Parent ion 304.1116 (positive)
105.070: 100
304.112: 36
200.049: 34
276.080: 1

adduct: [M+H]+
neutral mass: 303.1041
formula: C15H17N3O2S
fragments: 200.049 C7H10N3O2S+; 105.070 C8H9+
smiles: CCOC(=O)c1cnc(SCc2ccc(C)cc2)nc1N
instrument: Orbitrap ID-X
collision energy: 20% (normalized)
